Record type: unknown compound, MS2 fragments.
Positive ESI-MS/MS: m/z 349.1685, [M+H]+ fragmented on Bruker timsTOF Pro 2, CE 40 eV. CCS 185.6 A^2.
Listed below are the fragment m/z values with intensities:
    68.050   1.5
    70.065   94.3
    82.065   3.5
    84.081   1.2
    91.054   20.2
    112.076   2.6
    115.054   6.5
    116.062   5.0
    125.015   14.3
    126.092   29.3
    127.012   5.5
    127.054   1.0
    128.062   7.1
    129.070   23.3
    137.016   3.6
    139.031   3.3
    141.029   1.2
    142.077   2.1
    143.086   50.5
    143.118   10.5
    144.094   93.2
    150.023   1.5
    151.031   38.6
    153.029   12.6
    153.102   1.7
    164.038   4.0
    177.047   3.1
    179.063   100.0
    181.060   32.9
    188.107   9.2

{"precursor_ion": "C19H26ClN2O2+", "fragments": "179.063 C11H12Cl+; 144.094 C11H12+; 70.065 C4H8N+", "diagnostic_ions": "125.015 = chlorobenzyl", "formula": "C19H25ClN2O2", "groups": "amide; lactam; benzene ring; aryl chloride", "smiles": "CC1CC(C(=O)NCC2CCN(C)C(=O)C2)(c2cccc(Cl)c2)C1"}
